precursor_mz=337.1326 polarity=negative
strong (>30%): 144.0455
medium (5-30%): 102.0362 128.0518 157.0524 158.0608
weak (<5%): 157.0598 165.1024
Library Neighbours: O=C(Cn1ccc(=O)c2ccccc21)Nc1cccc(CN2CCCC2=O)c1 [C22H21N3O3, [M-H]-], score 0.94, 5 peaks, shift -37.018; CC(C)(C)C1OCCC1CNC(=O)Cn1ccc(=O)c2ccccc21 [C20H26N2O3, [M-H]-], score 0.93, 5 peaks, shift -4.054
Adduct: [M+Cl]-
Candidate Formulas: C17H22N2O3 (+0.5 ppm), C10H22N8OS (-1.8 ppm), C13H26F3O2P (+3.1 ppm); 21 CHNOPSFCl formulas within 10 ppm
Formula: C17H22N2O3
Precursor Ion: C17H22ClN2O3-
Fragments: 158.0608 C10H8NO-, 144.0455 C9H6NO-, 128.0518 C9H6N-
Rdbe: 8
Name: N-(3-hydroxy-2,3-dimethylbutan-2-yl)-2-(4-oxo-1,4-dihydroquinolin-1-yl)acetamide
Smiles: CC(C)(O)C(C)(C)NC(=O)Cn1ccc(=O)c2ccccc21
Instrument: Bruker timsTOF Pro 2
Collision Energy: 60 eV
Ccs: 263.6
